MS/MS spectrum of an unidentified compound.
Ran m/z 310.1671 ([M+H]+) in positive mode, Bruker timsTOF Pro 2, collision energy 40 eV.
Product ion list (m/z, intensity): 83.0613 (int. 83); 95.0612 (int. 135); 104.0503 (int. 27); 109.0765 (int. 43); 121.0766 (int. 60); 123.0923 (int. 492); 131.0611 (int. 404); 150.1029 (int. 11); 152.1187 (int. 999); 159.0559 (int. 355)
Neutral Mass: 309.1590
Precursor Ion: C17H20N5O+
Fragments: 159.0559 C9H7N2O+, 152.1187 C8H14N3+, 131.0611 C8H7N2+, 123.0923 C7H11N2+, 95.0612 C5H7N2+
Formula: C17H19N5O
Rdbe: 11
Smiles: Cn1ccnc1C1CCN(C(=O)Cc2n[nH]c3ccccc23)C1
